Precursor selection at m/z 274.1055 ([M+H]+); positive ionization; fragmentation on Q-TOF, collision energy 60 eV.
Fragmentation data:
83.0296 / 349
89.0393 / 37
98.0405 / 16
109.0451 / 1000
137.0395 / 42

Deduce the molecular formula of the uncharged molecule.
C13H14F3NO2
Deduced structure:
Cc1c(F)cccc1C(=O)N1CCC(O)(C(F)F)C1
Compound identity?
3-(difluoromethyl)-1-(3-fluoro-2-methylbenzoyl)pyrrolidin-3-ol
